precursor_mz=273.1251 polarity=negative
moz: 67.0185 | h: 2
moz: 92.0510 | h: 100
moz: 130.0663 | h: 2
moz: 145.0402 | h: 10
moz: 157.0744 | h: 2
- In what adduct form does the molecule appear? [M-H]-
- Determine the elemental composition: C15H18N2O3
- Give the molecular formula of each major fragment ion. 145.0402 C8H5N2O-, 92.0510 C6H6N-
- Ring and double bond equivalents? 8
- Structure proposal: O=C(NC1CC1)c1ccccc1NC(=O)C1CCCO1
- MS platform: Bruker timsTOF Pro 2
- CE: 60 eV
- Collision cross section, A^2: 164.8
